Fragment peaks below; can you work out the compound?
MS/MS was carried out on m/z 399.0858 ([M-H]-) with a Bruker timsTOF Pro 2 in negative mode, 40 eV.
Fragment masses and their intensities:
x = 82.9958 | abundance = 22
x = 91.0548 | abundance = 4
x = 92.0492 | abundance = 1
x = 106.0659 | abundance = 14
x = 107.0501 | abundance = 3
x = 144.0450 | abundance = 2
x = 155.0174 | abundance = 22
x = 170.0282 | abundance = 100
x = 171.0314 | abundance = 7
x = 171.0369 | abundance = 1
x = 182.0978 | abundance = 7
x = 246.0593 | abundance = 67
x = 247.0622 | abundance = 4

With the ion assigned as [M-H]-, the free molecule has mass 399.0858 + 1.0073 = 400.0931.
Accurate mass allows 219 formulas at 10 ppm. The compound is C20H20N2O3S2 (+3.9 ppm, 12 rings plus double bonds).
Annotated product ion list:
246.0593 C13H12NO2S-, loss of C7H7NOS
170.0282 C7H8NO2S-, loss of C13H11NOS
155.0174 C7H7O2S-, loss of C13H12N2OS
106.0659 C7H8N-, loss of C13H11NO3S2
82.9958 C4H3S-, loss of C16H16N2O3S
Output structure Cc1ccc(S(=O)(=O)N(CC(=O)NCc2cccs2)c2ccccc2)cc1, formula C20H20N2O3S2.
